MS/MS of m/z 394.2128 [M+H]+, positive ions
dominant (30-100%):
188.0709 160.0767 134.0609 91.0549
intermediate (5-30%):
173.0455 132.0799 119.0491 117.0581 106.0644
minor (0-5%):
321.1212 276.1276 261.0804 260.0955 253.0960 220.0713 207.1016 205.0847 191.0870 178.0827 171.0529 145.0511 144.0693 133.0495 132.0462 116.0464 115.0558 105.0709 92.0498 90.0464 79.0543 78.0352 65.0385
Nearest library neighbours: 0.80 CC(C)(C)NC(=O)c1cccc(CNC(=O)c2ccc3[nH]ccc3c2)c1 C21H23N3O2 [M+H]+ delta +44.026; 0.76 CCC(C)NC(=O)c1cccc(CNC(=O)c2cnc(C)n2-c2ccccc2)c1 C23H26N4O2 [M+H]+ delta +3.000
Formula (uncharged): C23H27N3O3
Diagnostic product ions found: 91.0549 = benzyl/tropylium
Anyone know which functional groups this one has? amide; lactam; benzene ring
Top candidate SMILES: c1c(C(=O)NCc2cccc(C(=O)NC(C)CC)c2)ccc2c1NC(=O)C2(C)C
Molecule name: N-({3-[(butan-2-yl)carbamoyl]phenyl}methyl)-3,3-dimethyl-2-oxo-2,3-dihydro-1H-indole-6-carboxamide
Instrument: Bruker timsTOF Pro 2
Which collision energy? 60 eV
CCS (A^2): 223.0
